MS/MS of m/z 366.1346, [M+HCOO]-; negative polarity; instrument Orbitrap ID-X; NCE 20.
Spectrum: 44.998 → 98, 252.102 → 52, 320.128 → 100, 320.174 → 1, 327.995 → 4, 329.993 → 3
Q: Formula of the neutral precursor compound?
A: C20H19NO3
Q: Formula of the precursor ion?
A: C21H20NO5-
Q: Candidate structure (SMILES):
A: CC(O)(CNC(=O)c1ccc(-c2ccccc2)cc1)c1ccco1
